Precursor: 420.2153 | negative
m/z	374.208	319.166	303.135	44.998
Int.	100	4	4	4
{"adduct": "[M+HCOO]-", "neutral_mass": "375.2171", "formula": "C21H25N7", "class": "Organoheterocyclic compounds > Diazinanes > Piperazines", "smiles": "C1CN(c2cc(Nc3cc(C)[nH]n3)nc(C=Cc3ccccc3)n2)CCN1C", "instrument": "Orbitrap ID-X, MSn scans merged into one pseudo-MS2", "collision_energy": "NCE 15/20/40/60 merged"}
